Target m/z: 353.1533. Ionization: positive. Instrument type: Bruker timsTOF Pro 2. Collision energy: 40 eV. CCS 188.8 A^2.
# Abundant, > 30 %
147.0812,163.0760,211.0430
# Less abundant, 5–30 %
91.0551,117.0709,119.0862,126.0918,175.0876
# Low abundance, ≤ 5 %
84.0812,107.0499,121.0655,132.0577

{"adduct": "[M+H]+", "formula": "C17H24N2O4S", "smiles": "CC1(C)Cc2cc(S(=O)(=O)NC3CCC(=O)NC3(C)C)ccc2O1", "name": "N-(2,2-dimethyl-6-oxopiperidin-3-yl)-2,2-dimethyl-2,3-dihydro-1-benzofuran-5-sulfonamide"}
